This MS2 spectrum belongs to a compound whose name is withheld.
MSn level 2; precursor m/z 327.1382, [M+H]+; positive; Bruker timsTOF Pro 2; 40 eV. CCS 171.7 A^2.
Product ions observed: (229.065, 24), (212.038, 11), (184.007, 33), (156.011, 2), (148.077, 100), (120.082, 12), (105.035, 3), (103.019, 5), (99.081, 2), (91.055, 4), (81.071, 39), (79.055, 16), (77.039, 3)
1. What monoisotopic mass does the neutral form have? 326.1300
2. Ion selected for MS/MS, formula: C15H23N2O4S+
3. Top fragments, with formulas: 229.065 C9H13N2O3S+, 184.007 C7H6NO3S+, 148.077 C9H10NO+, 81.071 C6H9+, 79.055 C6H7+
4. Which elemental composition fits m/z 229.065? C9H13N2O3S+
5. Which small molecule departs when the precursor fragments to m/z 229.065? C6H10O
6. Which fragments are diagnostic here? 105.035 = benzoyl; 77.039 = phenyl
7. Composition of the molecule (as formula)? C15H22N2O4S
8. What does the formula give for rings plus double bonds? 6
9. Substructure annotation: amide, sulfonamide, benzene ring
10. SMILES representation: CN(C)C(=O)c1cccc(S(=O)(=O)NC2CCCOCC2)c1
